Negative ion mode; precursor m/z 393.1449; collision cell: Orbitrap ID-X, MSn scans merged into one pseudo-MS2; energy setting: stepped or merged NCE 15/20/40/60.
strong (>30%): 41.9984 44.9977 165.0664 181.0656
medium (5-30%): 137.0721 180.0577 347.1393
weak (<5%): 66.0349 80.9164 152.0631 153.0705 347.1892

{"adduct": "[M+HCOO]-", "formula": "C21H20N2O3", "smiles": "Cn1cccc1C(O)CNC(=O)C1c2ccccc2Oc2ccccc21"}
